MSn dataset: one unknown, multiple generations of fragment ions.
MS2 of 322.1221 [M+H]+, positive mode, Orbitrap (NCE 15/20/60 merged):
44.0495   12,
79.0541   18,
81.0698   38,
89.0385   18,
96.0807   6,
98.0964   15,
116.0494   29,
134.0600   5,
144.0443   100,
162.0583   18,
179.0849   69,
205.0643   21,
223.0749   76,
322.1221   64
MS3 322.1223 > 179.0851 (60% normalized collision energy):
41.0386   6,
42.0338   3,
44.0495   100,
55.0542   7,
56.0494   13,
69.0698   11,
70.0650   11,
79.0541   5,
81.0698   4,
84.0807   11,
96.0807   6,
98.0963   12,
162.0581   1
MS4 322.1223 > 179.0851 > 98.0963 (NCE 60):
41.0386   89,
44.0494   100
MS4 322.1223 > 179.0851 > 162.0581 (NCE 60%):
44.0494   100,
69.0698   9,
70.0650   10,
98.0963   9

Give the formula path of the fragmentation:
C15H20N3O3S+ -(C9H5NO)-> C6H15N2O2S+ -(H3NO2S)-> C6H12N+
C15H20N3O3S+ -(C9H5NO)-> C6H15N2O2S+ -(H3N)-> C6H12NO2S+
1. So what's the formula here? C15H19N3O3S
2. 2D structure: S(N)(=O)(=O)CC1CCCN(C(=O)c2cc3ccccc3[nH]2)C1
